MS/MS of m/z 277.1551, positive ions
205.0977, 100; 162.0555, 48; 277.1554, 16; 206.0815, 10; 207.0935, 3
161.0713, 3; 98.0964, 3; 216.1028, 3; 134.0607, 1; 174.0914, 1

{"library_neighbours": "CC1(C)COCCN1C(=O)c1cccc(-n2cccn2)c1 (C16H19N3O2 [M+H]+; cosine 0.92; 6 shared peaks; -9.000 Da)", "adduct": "[M+H]+", "formula": "C15H20N2O3", "rdbe": "7", "smiles": "O1CCN(C(=O)c2cccc(NC(C)=O)c2)C(C)(C)C1", "instrument": "Bruker timsTOF Pro 2", "collision_energy": "20 eV", "ccs": "164.8"}
